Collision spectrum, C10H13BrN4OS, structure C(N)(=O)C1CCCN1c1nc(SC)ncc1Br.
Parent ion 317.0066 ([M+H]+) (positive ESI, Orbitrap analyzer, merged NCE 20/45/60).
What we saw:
peaks = [
    (119.060, 0.05),
    (144.055, 0.03),
    (145.063, 0.04),
    (178.043, 0.08, "C8H8N3S+"),
    (192.059, 0.05, "C9H10N3S+"),
    (198.986, 0.04),
    (202.927, 0.06, "C5H4BrN2S+"),
    (229.938, 0.03, "C6H5BrN3S+"),
    (271.985, 1.00, "C9H11BrN3S+"),
    (317.006, 0.81, "C10H14BrN4OS+")
]
